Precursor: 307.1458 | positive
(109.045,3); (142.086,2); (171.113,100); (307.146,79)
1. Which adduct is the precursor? [M+H]+
2. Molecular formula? C16H19FN2O3
3. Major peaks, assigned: 171.113 C8H15N2O2+; 109.045 C7H6F+
4. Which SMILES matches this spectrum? O=C(Cc1ccccc1F)N1CCC(CN2CCOC2=O)C1
5. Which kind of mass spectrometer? Bruker timsTOF Pro 2
6. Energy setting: 20 eV
7. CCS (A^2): 166.1
